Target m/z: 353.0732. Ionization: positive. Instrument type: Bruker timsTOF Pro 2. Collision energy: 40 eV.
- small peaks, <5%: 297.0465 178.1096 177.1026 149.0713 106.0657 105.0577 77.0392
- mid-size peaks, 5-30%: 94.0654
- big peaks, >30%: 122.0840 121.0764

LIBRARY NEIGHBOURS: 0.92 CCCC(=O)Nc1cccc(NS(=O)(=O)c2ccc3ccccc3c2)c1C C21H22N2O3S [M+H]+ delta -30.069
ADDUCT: [M+H]+
FORMULA: C16H17ClN2O3S
SMILES: CCC(=O)Nc1cccc(NS(=O)(=O)c2ccc(Cl)cc2)c1C
